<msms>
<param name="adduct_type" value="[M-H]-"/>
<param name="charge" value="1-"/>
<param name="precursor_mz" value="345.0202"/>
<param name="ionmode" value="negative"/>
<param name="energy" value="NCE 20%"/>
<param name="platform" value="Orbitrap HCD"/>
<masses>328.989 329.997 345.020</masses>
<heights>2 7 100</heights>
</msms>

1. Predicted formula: C17H12Cl2N2O2
2. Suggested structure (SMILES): c12cccc(NC(=O)c3cc(Cl)c(OC)c(Cl)c3)c1cccn2
